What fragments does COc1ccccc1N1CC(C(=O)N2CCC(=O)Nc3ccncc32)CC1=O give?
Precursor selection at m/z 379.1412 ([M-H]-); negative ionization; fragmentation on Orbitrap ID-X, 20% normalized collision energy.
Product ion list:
major (over 30%)	379.1411 [C20H19N4O4-]
moderate (5 to 30%)	159.0559 [C9H7N2O-]	162.0668 [C8H8N3O-]	230.0930 [C12H12N3O2-]
minor (up to 5%)	216.0661 [C12H10NO3-]
